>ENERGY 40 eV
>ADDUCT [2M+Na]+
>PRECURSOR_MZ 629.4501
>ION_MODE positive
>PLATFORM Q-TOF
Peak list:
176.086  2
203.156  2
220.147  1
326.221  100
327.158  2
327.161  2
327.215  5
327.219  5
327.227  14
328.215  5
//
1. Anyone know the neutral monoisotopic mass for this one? 303.2311
2. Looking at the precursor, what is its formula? C36H58N6NaO2+
3. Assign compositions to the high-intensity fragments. 326.221 C18H29N3NaO+
4. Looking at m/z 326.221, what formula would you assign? C18H29N3NaO+
5. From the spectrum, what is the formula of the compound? C18H29N3O
6. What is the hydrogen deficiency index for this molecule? 6
7. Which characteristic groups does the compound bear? amide, tertiary amine, aniline nitrogen, benzene ring, piperidine
8. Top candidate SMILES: Cc1ccccc1NC1CCN(CC(=O)NCC(C)C)CC1
9. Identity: 2-{4-[(2-methylphenyl)amino]piperidin-1-yl}-N-(2-methylpropyl)acetamide
